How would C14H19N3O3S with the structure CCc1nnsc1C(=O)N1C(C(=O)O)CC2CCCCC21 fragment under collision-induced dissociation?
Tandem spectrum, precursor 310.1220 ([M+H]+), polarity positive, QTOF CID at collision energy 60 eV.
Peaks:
INTENSE (30-100%)	77.0392 [C6H5+], 79.0548 [C6H7+], 81.0705 [C6H9+], 91.0548 [C7H7+], 95.0857 [C7H11+], 105.0704 [C8H9+], 115.0328 [C4H7N2S+], 122.0969 [C8H12N+]
MODERATE (5-30%)	67.0549 [C5H7+], 80.0504 [C5H6N+], 82.0647 [C5H8N+], 93.0708 [C7H9+], 94.0658 [C6H8N+], 107.0492 [C7H7O+], 107.0861 [C8H11+], 108.0450 [C6H6NO+], 117.0577 [C8H7N+], 124.1122 [C8H14N+], 132.0816 [C9H10N+], 150.0917 [C9H12NO+]
Collision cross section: 170.2
